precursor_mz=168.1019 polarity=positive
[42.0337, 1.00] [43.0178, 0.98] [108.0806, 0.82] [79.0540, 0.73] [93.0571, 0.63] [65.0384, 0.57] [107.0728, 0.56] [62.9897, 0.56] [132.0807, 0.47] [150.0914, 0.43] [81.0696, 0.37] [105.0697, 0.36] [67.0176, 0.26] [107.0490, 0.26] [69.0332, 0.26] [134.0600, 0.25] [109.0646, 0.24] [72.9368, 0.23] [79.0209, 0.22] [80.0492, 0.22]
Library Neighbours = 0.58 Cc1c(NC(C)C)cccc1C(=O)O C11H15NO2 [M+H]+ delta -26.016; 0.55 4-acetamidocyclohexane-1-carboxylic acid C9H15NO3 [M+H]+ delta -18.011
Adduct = [M+H]+
Neutral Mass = 167.0946
Candidate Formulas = C9H13NO2 (0.0 ppm)
Formula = C9H13NO2
Precursor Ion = C9H14NO2+
Instrument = Orbitrap ID-X
Collision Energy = NCE 60%
